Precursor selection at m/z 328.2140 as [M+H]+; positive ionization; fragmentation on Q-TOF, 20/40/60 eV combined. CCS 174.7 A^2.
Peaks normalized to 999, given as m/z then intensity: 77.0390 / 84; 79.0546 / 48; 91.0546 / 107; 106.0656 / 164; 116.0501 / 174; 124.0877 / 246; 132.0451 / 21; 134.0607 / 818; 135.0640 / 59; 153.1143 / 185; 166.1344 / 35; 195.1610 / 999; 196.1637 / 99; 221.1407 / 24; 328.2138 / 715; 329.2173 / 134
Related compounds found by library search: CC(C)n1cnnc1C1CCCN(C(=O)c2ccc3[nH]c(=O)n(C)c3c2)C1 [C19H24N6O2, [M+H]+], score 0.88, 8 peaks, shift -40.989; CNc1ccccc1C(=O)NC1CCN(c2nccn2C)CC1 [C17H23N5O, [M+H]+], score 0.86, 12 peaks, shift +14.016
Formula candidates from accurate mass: C18H25N5O (+2.5 ppm), C18H33NS2 (+3.9 ppm), C15H31F2NO2S (+7.2 ppm); 17 CHNOPSFCl formulas within 10 ppm
Predicted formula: C18H25N5O
Key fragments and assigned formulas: 195.1610 C10H19N4+; 153.1143 C7H13N4+; 134.0607 C8H8NO+; 124.0877 C6H10N3+; 116.0501 C8H6N+; 106.0656 C7H8N+; 91.0546 C7H7+; 77.0390 C6H5+
How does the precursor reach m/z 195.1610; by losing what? C8H7NO
Telltale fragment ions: 77.0390 = phenyl
Name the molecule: N-methyl-2-{3-[4-(propan-2-yl)-4H-1,2,4-triazol-3-yl]piperidine-1-carbonyl}aniline
Structure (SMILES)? CNc1ccccc1C(=O)N1CCCC(c2nncn2C(C)C)C1
